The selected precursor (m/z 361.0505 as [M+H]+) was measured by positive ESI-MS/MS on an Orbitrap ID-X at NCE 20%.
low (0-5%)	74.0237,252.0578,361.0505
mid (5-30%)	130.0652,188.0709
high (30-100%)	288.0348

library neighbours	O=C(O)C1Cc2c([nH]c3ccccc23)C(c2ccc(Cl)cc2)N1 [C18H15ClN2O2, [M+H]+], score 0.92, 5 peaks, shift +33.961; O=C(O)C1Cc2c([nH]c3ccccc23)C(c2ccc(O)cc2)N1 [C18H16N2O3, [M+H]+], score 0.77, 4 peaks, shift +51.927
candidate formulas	C18H14Cl2N2O2 (0.0 ppm), C12H19F2O4PS2 (+0.5 ppm), C16H10ClFN4O3 (+1.9 ppm); 77 CHNOPSFCl formulas within 5 ppm
formula	C18H14Cl2N2O2
precursor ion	C18H15Cl2N2O2+
diagnostic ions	130.0652 = indolylmethyl (quinolinium)
smiles	c1cccc2c3c([nH]c12)C(c1ccc(Cl)cc1Cl)NC(C(=O)O)C3
name	GNF-Pf-4188
